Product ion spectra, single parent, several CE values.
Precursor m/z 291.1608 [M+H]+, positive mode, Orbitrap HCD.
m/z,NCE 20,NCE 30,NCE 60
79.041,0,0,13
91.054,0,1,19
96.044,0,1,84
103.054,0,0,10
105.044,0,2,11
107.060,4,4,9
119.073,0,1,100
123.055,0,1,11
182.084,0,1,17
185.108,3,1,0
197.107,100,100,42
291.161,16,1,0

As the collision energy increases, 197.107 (C13H13N2+) gives way to 119.073 (C8H9N+) as the dominant ion.
fragments	197.107 C13H13N2+; 182.084 C12H10N2+; 119.073 C8H9N+; 105.044 C6H5N2+; 103.054 C8H7+; 91.054 C7H7+; 79.041 C5H5N+
formula	C18H18N4
smiles	c1ccc(NCc2ccc(CNc3ccccn3)cc2)nc1
